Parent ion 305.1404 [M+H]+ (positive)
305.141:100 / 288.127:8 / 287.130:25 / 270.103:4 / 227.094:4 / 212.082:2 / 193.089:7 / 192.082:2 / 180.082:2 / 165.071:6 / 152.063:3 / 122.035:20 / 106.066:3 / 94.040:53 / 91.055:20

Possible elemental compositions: C15H17FN4O2 (-1.4 ppm), C18H16N4O (+2.3 ppm), C18H24S2 (+3.9 ppm); 35 CHNOPSFCl formulas within 10 ppm. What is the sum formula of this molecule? C18H16N4O. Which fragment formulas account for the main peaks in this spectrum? 287.130 C18H15N4+, 270.103 C18H12N3+, 227.094 C12H11N4O+, 193.089 C14H11N+, 165.071 C13H9+, 122.035 C5H4N3O+, 94.040 C4H4N3+, 91.055 C7H7+. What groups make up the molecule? amide; benzene ring. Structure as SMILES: Nc1nccnc1C(=O)Nc1ccccc1Cc1ccccc1. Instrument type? Bruker timsTOF Pro 2. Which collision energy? 20/40/60 eV combined. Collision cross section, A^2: 172.3.
